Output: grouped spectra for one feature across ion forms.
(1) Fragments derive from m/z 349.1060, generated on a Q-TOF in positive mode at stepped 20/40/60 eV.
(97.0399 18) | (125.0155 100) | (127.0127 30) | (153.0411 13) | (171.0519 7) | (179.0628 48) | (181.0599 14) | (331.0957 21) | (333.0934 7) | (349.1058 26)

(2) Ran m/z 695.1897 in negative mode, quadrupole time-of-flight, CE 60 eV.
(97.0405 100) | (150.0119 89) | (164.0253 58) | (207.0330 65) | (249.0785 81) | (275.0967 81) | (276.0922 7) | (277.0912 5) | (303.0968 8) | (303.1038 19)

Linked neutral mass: 348.0987 from 349.1060 as [M+H]+; 348.0985 from 695.1897 as [2M-H]-
Q: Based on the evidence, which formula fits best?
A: C16H17ClN4O3
Q: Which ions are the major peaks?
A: from the [M+H]+ precursor, 331.0957 C16H16ClN4O2+; 179.0628 C11H12Cl+; 171.0519 C5H7N4O3+; 153.0411 C5H5N4O2+; 125.0155 C7H6Cl+
Q: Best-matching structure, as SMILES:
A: O=C(Cn1cc(C(=O)O)nn1)NC1(c2cccc(Cl)c2)CCCC1
